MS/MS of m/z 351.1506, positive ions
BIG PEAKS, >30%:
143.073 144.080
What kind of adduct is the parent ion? [M+H]+. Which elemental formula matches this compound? C21H19FN2O2. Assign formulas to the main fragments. 144.080 C10H10N+; 143.073 C10H9N+. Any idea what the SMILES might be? Cc1cc(C(=O)N2CCC(O)(c3ccc(F)cc3)C2)c2ccccc2n1. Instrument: Orbitrap ID-X. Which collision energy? NCE 60.
